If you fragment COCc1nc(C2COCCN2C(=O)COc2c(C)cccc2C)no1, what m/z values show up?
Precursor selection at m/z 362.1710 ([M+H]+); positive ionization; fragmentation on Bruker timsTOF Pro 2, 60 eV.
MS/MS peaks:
tall, over 30% at m/z 105.070 [C8H9+].
medium, 5 to 30% at m/z 70.029 [C3H4NO+]; 77.039 [C6H5+]; 79.054 [C6H7+]; 85.052 [C4H7NO+]; 86.060 [C4H8NO+]; 98.060 [C5H8NO+]; 103.054 [C8H7+]; 127.063 [C6H9NO2+]; 135.081 [C9H11O+].
short, up to 5% at m/z 84.044 [C4H6NO+]; 91.054 [C7H7+]; 107.086 [C8H11+]; 110.035 [C4H4N3O+].
Ion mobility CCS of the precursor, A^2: 187.8
